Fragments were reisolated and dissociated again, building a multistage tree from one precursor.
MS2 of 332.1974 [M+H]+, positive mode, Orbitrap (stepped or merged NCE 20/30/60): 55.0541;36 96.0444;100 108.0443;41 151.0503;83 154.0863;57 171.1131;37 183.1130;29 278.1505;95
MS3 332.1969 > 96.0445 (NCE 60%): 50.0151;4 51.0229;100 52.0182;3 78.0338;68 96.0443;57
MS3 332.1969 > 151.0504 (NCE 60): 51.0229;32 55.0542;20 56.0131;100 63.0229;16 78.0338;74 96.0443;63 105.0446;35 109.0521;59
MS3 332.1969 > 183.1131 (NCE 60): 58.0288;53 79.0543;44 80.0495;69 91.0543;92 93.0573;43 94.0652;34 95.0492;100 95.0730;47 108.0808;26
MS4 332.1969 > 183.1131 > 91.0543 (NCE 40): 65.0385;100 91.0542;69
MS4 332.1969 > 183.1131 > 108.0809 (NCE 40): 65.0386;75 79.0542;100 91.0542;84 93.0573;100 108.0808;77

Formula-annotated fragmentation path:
C18H26N3O3+ -(C13H20N2O2)-> C5H6NO+
C18H26N3O3+ -(C11H19NO)-> C7H7N2O2+
C18H26N3O3+ -(C9H11NO)-> C9H15N2O2+ -(C2H8N2O2)-> C7H7+
C18H26N3O3+ -(C9H11NO)-> C9H15N2O2+ -(C2H5NO2)-> C7H10N+
formula	C18H25N3O3
smiles	O=C(NCc1ccc(OCC2CC2)nc1)N1CCC2(CCO2)CC1
